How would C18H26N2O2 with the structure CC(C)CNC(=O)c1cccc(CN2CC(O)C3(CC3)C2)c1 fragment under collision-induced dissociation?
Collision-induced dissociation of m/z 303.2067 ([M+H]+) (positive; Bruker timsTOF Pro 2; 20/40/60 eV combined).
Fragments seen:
m/z 119.0502 (100.0) C8H7O+, 303.2073 (83.2) C18H27N2O2+, 285.1973 (78.3) C18H25N2O+, 91.0554 (54.4) C7H7+, 190.1236 (25.1) C12H16NO+, 219.1503 (11.2) C13H19N2O+, 134.0612 (7.1) C8H8NO+, 90.0475 (4.1) C7H6+.
Collision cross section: 186.7
